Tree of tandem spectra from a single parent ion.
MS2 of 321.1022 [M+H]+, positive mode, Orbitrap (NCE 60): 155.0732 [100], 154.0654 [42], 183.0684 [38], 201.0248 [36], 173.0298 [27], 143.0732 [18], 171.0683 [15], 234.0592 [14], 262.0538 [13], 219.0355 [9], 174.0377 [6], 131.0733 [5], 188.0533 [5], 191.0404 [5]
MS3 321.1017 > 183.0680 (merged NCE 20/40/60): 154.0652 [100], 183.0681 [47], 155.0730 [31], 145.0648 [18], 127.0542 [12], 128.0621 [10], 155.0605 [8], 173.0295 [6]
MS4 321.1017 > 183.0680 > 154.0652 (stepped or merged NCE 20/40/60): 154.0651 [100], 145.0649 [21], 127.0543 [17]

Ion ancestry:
C14H17N4O3S+ -(C2H8N3O2S)-> C12H9NO+ -(CHO)-> C11H8N+
Question: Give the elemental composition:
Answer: C14H16N4O3S
Question: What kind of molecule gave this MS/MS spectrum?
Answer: Organoheterocyclic compounds > Pyrroles > Substituted pyrroles
Question: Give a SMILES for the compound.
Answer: NC(N)=NC(=O)c1cc(S(C)(=O)=O)c(-n2cccc2)cc1C
Question: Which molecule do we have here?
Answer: Eniporide
